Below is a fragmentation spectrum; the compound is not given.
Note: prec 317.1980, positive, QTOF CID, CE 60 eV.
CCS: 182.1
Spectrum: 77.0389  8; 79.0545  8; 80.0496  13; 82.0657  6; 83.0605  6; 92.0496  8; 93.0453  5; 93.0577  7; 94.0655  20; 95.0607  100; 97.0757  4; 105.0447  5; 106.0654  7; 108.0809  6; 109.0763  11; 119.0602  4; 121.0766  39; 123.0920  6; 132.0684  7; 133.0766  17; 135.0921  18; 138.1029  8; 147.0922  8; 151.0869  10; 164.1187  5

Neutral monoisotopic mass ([M+H]+): 317.1980 - 1.0073 = 316.1907 Da
18 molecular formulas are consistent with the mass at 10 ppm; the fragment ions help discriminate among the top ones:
C10H24N10S +0.4 ppm, 97%
C17H24N4O2 +2.5 ppm, 100%
C12H25ClN8 +5.2 ppm, 88%
C10H21FN10O +7.4 ppm, 100%
C12H22F2N8 -8.9 ppm, 97%
Tie-break: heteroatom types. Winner C17H24N4O2 (+2.5 ppm, RDBE 8); runner-up C10H21FN10O needs more element kinds.
Subformula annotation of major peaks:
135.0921 C8H11N2+, loss of C9H14N2O2
133.0766 C8H9N2+, loss of C9H16N2O2
121.0766 C7H9N2+, loss of C10H16N2O2
109.0763 C6H9N2+, loss of C11H16N2O2
95.0607 C5H7N2+, loss of C12H18N2O2
94.0655 C6H8N+, loss of C11H17N3O2
80.0496 C5H6N+, loss of C12H19N3O2
Interpreted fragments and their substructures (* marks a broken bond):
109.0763 *CC(*)c1cnn(C)c1
95.0607 *C(*)c1cnn(C)c1
With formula C17H24N4O2, the structure that explains the spectrum is Cn1cc(C2CN(Cc3noc4c3CCCC4)CC2CO)cn1.
